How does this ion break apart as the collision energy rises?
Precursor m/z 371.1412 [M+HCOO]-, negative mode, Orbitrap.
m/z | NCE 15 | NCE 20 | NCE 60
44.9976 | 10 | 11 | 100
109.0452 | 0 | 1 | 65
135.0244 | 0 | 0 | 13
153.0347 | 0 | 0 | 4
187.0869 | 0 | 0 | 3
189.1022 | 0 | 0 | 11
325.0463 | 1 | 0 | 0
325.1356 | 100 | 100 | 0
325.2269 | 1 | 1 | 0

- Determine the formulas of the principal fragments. 325.1356 C19H18FN2O2-
- Deduce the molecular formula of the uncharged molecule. C19H19FN2O2
- Predicted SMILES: c1(N2CCCC2=O)cc(NC(=O)Cc2ccc(F)cc2)ccc1C
